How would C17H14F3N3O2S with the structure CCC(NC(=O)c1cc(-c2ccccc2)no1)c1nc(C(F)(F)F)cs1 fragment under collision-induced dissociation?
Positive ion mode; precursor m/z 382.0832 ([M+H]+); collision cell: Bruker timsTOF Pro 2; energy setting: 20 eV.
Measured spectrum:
144.045(5) (C9H6NO+)|174.019(3) (C7H6F2NS+)|189.066(14) (C10H9N2O2+)
194.025(100) (C7H7F3NS+)|382.084(11) (C17H15F3N3O2S+)
CCS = 189.1
